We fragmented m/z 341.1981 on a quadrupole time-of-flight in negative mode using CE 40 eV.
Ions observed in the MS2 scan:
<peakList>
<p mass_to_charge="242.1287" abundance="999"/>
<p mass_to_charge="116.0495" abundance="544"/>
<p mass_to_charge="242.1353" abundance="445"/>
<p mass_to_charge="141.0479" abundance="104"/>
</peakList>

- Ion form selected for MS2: [M-H]-
- Formula: C19H26N4O2
- Putative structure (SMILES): CC(C)(C)NC(=O)N1CCC(NC(=O)c2cccc(CC#N)c2)CC1
